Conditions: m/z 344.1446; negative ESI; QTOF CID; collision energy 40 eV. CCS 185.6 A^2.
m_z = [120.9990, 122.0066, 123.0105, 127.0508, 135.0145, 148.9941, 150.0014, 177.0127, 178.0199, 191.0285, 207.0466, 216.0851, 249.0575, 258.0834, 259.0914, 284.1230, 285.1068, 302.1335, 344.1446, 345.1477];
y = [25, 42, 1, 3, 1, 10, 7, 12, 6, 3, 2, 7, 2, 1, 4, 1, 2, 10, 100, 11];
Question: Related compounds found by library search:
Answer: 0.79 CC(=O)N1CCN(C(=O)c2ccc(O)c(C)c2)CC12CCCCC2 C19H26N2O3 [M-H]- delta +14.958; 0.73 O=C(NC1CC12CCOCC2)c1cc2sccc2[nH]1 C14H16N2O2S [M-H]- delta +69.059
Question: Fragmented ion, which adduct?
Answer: [M-H]-
Question: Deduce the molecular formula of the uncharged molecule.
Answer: C18H23N3O2S
Question: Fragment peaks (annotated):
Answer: 302.1335 C16H20N3OS-; 177.0127 C8H5N2OS-; 148.9941 C7H3NOS-; 122.0066 C6H4NS-; 120.9990 C6H3NS-
Question: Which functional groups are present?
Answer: amide; piperazine; thiophene
Question: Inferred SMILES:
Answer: CC(=O)N1CCN(C(=O)c2cc3[nH]ccc3s2)CC12CCCCC2
